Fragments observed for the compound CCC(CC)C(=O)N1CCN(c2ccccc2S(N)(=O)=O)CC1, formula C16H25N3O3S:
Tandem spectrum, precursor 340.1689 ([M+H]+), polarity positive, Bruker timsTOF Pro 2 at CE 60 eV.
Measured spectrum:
m/z: 109.0116; 117.0583; 124.0221; 136.0222; 148.0217; 149.0286; 150.0381; 162.0388; 175.0334; 178.0324; 189.0488; 190.0569
Abundance: 664; 173; 370; 999; 474; 267; 572; 838; 227; 128; 246; 414
ion: -; C8H7N+; C6H6NS+; C7H6NS+; C8H6NS+; -; C8H8NS+; C9H8NS+; C9H7N2S+; C9H8NOS+; -; -
